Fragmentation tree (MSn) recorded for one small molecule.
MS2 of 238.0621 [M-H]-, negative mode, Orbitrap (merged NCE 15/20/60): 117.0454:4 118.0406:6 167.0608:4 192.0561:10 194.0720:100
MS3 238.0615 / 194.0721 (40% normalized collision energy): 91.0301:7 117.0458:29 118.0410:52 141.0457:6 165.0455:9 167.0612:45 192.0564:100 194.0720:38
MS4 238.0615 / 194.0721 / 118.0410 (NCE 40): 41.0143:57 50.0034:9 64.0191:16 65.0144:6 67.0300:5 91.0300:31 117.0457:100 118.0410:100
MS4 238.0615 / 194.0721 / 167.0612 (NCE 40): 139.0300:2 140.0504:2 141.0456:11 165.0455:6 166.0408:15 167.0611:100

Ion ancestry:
C13H8N3O2-, minus CO2 gives C12H8N3-, minus CHN gives C11H7N2-
- Which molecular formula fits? C13H9N3O2
- Report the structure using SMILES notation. O=C(O)c1cccnc1-n1cnc2ccccc21
